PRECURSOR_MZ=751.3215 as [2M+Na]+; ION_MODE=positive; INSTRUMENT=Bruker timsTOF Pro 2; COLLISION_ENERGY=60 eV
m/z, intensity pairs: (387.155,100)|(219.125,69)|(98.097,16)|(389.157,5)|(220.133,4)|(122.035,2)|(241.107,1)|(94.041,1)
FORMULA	C19H20N6O2
FRAGMENTS	387.155 C19H20N6NaO2+; 219.125 C11H15N4O+; 98.097 C6H12N+
SMILES	Nc1nccnc1C(=O)N1CCCCCC1c1noc(-c2ccccc2)n1
